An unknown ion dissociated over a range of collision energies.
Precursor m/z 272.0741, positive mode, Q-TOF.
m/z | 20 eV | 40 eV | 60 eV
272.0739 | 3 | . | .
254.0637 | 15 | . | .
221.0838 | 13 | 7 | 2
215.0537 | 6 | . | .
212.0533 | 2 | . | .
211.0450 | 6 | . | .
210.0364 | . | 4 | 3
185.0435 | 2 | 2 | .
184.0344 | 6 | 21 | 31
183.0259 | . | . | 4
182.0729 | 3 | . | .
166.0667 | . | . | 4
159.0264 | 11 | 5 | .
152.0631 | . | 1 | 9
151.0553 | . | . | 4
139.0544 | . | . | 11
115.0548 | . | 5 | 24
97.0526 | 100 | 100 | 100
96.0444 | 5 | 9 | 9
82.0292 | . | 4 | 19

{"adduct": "[M+H]+", "formula": "C15H13NO2S", "smiles": "Cc1cnc(CS(=O)c2ccc3ccccc3c2)o1"}
